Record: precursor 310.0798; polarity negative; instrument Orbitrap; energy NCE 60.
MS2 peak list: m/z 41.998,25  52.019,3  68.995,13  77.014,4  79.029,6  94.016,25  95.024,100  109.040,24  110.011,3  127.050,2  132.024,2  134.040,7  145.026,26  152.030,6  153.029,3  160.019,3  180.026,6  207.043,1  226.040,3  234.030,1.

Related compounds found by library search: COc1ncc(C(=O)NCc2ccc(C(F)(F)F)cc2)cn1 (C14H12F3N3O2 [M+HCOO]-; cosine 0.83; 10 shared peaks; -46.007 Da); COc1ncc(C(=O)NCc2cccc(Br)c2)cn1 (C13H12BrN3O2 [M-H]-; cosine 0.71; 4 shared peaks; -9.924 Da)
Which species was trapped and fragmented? [M-H]-
Predicted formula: C14H12F3N3O2
Precursor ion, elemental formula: C14H11F3N3O2-
Annotate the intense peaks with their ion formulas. 145.026 C7H4F3-; 109.040 C5H5N2O-; 95.024 C4H3N2O-; 94.016 C4H2N2O-; 41.998 CNO-
If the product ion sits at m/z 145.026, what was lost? C7H7N3O2
What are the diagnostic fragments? 41.998 = cyanate
What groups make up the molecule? amide, methoxy, benzene ring, pyrimidine, trifluoromethyl
Title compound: 2-METHOXY-N-{[2-(TRIFLUOROMETHYL)PHENYL]METHYL}PYRIMIDINE-5-CARBOXAMIDE
Write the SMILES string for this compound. COc1ncc(C(=O)NCc2ccccc2C(F)(F)F)cn1
